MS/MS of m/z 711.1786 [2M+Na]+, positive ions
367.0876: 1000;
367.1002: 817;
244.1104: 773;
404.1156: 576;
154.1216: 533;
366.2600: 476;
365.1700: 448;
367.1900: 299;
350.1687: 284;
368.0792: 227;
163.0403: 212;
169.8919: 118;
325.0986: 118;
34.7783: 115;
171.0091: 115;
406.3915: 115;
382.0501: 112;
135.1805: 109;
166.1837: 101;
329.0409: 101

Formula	C16H16N4O3S
Smiles	COc1ccc(S(=O)(=O)Nc2cccnc2-n2cccn2)c(C)c1
Instrument	Bruker timsTOF Pro 2
Collision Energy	stepped 20/40/60 eV
Ccs	272.2
